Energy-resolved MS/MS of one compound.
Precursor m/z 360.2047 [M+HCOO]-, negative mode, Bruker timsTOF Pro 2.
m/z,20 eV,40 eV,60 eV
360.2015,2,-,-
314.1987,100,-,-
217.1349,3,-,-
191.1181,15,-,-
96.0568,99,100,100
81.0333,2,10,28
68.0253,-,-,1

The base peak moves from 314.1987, C17H24N5O-, at the lowest energy to 96.0568, C4H6N3-, at the highest.
{"fragments": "314.1987 C17H24N5O-, 191.1181 C11H15N2O-, 96.0568 C4H6N3-", "formula": "C17H25N5O", "smiles": "CCc1nncn1CCNC(=O)NCc1c(C)cc(C)cc1C"}
